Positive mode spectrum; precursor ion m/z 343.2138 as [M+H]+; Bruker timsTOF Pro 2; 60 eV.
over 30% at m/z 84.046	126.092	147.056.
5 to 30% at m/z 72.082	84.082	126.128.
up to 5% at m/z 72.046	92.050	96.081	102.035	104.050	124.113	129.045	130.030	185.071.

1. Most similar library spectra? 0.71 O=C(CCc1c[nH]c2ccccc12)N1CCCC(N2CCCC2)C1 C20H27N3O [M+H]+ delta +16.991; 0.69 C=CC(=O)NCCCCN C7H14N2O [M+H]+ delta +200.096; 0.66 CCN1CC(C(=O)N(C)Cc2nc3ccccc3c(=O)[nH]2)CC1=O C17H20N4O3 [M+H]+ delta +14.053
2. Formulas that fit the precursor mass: C19H26N4O2 (+2.8 ppm), C11H30N6O4S (+4.7 ppm), C14H32FN2O4P (-5.4 ppm); 33 CHNOPSFCl formulas within 10 ppm
3. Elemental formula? C19H26N4O2
4. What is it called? N-[2-methyl-3-(pyrrolidin-1-yl)propyl]-3-(4-oxo-3,4-dihydroquinazolin-3-yl)propanamide
5. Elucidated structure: C1CCCN1CC(C)CNC(=O)CCn1cnc2ccccc2c1=O
